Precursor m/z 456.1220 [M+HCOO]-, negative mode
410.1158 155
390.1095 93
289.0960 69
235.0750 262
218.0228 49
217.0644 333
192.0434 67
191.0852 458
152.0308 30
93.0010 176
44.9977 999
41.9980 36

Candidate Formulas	C16H21F4N3O3S (-0.4 ppm), C14H28Cl2FNO7 (+2.7 ppm), C24H18ClN5 (-3.1 ppm), C13H28ClFNO8P (+3.1 ppm), C24H17N3O4 (+4.6 ppm); 92 CHNOPSFCl formulas within 5 ppm
Formula	C16H21F4N3O3S
Neutral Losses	CH2O2 (formic acid from the adduct) to 410.1158
Groups	sulfonamide; urea; benzene ring; piperidine; trifluoromethyl; aryl fluoride
Smiles	CCS(=O)(=O)N1CCC(NC(=O)NCc2ccc(F)cc2C(F)(F)F)CC1
Instrument	Orbitrap ID-X
Collision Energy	NCE 30
